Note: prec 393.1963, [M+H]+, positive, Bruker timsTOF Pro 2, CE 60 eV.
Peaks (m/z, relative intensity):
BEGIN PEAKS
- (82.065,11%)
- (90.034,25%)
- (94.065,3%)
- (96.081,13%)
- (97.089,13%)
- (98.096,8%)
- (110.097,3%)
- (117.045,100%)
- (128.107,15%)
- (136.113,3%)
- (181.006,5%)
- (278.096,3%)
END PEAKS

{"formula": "C19H28N4O3S", "name": "5-({4-[(2,6-dimethylmorpholin-4-yl)methyl]piperidin-1-yl}sulfonyl)-2-methylpyridine-3-carbonitrile", "smiles": "Cc1ncc(S(=O)(=O)N2CCC(CN3CC(C)OC(C)C3)CC2)cc1C#N"}
